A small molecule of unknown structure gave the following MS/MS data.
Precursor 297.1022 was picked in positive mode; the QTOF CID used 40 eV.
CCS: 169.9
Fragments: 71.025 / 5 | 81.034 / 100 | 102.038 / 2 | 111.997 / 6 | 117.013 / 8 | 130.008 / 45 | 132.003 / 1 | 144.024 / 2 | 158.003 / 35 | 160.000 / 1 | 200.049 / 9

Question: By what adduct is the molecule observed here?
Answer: [M+H]+
Question: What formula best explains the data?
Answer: C12H16N4O3S
Question: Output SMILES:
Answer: CCCn1c(O)nnc1SCC(=O)NCc1ccco1
